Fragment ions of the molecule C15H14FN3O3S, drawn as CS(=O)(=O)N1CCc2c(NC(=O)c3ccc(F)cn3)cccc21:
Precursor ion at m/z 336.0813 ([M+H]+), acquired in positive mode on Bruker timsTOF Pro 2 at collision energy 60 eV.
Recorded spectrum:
256.089 7 C14H11FN3O+
238.078 3 C14H9FN3+
228.093 3 C13H11FN3+
212.075 6
211.066 8 C13H8FN2+
185.065 3
161.071 6 C9H9N2O+
133.077 10
132.069 9
117.058 6
116.050 12 C8H6N+
106.066 6
96.025 100 C5H3FN+
90.047 5
89.039 6 C7H5+
76.019 14
